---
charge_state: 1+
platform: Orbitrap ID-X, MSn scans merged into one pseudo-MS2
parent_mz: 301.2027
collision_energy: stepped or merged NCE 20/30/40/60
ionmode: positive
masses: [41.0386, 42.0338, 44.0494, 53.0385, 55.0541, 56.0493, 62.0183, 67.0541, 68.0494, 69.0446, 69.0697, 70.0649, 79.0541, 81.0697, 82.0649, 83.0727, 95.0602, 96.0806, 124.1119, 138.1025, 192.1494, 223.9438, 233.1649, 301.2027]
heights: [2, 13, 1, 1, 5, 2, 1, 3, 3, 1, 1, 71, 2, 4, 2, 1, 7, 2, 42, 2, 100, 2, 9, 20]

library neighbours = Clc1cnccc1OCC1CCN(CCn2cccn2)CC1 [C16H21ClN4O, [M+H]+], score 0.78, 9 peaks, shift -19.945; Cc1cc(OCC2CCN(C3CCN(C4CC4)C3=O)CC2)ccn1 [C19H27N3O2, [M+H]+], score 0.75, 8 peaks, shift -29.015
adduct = [M+H]+
formula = C17H24N4O
smiles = Cc1cccc(OCC2CCCN(CCn3cccn3)C2)n1
